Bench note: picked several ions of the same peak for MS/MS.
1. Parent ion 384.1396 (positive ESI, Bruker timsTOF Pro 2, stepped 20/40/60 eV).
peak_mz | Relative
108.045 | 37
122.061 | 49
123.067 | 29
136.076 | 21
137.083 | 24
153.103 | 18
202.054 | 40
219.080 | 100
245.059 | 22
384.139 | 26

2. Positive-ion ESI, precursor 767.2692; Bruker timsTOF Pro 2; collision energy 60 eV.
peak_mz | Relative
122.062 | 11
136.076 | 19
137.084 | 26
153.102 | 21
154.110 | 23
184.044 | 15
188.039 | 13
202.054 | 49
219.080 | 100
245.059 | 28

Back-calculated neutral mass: 383.1323 from 384.1396 as [M+H]+; 383.1310 from 767.2692 as [2M+H]+.
formula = C17H22FN3O4S
fragments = from the [2M+H]+ precursor, 153.102 C8H13N2O+, 136.076 C8H10NO+
smiles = CNC(=O)C1CCS(=O)(=O)C12CN(C(=O)NCCc1cccc(F)c1)C2
